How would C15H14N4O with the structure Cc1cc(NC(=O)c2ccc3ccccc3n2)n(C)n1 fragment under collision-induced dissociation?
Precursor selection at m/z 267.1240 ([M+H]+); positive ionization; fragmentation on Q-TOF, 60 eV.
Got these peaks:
Tall [> 30 %]: 128.0499 [C9H6N+] / 130.0655 [C9H8N+] / 138.0666 [C6H8N3O+] / 77.0384 [C6H5+] / 101.0389 / 103.0544. Medium [5–30 %]: 110.0716 [C5H8N3+] / 69.0444.
